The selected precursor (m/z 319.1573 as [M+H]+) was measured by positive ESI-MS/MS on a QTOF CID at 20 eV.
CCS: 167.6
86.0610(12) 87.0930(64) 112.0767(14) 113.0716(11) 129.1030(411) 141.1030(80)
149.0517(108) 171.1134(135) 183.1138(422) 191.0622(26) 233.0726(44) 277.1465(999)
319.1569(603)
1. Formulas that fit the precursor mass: C15H26O5S (-0.2 ppm), C16H19FN4O2 (+2.6 ppm), C13H23ClF4N2 (+4.5 ppm), C17H28Cl2O (-5.3 ppm), C11H22N6O3S (+8.2 ppm); 36 CHNOPSFCl formulas within 10 ppm
2. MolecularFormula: C16H19FN4O2
3. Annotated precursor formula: C16H20FN4O2+
4. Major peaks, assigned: 277.1465 C14H18FN4O+; 183.1138 C9H15N2O2+; 171.1134 C8H15N2O2+; 149.0517 C8H6FN2+; 141.1030 C7H13N2O+; 129.1030 C6H13N2O+; 87.0930 C4H11N2+
5. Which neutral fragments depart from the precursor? C2H2O (ketene) to 277.1465
6. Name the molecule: 2-{[3-(4-acetylpiperazin-1-yl)-3-oxopropyl]amino}-6-fluorobenzonitrile
7. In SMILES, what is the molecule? CC(=O)N1CCN(C(=O)CCNc2cccc(F)c2C#N)CC1
